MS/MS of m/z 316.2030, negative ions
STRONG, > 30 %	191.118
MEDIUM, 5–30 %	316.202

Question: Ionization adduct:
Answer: [M-H]-
Question: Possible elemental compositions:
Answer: C18H27N3O2 (-0.2 ppm), C8H25F2N9O2 (+1.1 ppm), C13H27F4N3O (+3.9 ppm); 7 CHNOPSFCl formulas within 5 ppm
Question: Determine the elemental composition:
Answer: C18H27N3O2
Question: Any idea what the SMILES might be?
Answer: CCCCNC(=O)c1cccc(NC(=O)NC2CCCCC2)c1
Question: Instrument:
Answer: Orbitrap ID-X
Question: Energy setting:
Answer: NCE 20
